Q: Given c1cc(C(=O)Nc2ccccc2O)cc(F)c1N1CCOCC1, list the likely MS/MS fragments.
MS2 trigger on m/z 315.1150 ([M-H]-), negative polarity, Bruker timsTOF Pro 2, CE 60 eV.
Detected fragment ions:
BIG PEAKS, above 30% of base peak | 134.025 [C7H4NO2-]
MID-SIZE PEAKS, 5-30% | 91.019 [C6H3O-]; 118.030 [C7H4NO-]; 192.046 [C13H6NO-]
SMALL PEAKS, below 5% | 78.035 [C5H4N-]; 90.034 [C6H4N-]; 104.050 [C7H6N-]; 116.051; 130.066 [C9H8N-]; 136.020 [C7H3FNO-]; 141.047; 228.045; 233.072 [C15H9N2O-]
Collision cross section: 178.1
